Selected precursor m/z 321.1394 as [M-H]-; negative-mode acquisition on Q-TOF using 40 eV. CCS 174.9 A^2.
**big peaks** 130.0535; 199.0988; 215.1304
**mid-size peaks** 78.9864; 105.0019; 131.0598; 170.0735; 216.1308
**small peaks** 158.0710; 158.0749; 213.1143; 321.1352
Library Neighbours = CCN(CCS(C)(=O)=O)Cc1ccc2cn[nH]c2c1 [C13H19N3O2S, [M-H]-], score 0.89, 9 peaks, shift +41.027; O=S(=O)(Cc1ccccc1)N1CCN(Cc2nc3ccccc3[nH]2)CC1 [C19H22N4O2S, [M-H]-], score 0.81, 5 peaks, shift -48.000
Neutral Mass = 322.1463
Formula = C15H22N4O2S
Fragments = 215.1304 C12H15N4-; 199.0988 C11H11N4-; 170.0735 C10H8N3-; 130.0535 C8H6N2-; 105.0019 C3H5O2S-; 78.9864 CH3O2S-
Smiles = CS(=O)(=O)CCN1CCN(Cc2ccc3cn[nH]c3c2)CC1
